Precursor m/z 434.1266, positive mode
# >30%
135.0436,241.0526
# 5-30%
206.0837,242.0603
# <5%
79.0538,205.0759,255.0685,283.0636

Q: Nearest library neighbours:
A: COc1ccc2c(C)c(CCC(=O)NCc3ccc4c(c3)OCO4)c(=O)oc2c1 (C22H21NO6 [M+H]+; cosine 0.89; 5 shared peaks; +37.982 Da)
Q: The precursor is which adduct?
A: [M+H]+
Q: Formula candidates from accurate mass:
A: C24H20ClN3O3 (0.0 ppm), C22H24FNO3S2 (+2.7 ppm), C10H22ClF5N7O2P (+2.8 ppm), C25H15N5O3 (+4.2 ppm); 109 CHNOPSFCl formulas within 5 ppm
Q: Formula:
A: C24H20ClN3O3
Q: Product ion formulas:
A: 241.0526 C14H10ClN2+, 206.0837 C14H10N2+, 135.0436 C8H7O2+
Q: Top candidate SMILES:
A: O=C(CCc1c(-c2ccc(Cl)cc2)nc2ccccn12)NCc1ccc2c(c1)OCO2
Q: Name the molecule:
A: N-[(2H-1,3-BENZODIOXOL-5-YL)METHYL]-3-[2-(4-CHLOROPHENYL)IMIDAZO[1,2-A]PYRIDIN-3-YL]PROPANAMIDE
Q: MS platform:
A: Orbitrap ID-X
Q: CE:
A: 60% (normalized)
